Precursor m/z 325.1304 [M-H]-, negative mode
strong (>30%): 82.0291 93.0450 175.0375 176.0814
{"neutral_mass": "326.1379", "formula": "C17H18N4O3", "smiles": "C1CN(CC(=O)Nc2cccnc2)C(=O)N1c1ccccc1OC", "instrument": "Orbitrap ID-X", "collision_energy": "45% (normalized)"}
